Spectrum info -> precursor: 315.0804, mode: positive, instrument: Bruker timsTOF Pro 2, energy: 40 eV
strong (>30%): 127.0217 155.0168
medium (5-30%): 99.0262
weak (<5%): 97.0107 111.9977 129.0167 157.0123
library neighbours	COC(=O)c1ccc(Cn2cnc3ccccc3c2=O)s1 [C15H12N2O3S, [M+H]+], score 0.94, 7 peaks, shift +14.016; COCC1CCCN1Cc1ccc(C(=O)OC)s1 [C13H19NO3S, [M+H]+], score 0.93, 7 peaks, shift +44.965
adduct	[M+H]+
formula	C16H14N2O3S
fragments	155.0168 C7H7O2S+, 127.0217 C6H7OS+, 111.9977 C5H4OS+, 99.0262 C5H7S+, 97.0107 C5H5S+
smiles	COC(=O)c1ccc(Cn2cnc3c(C)cccc3c2=O)s1
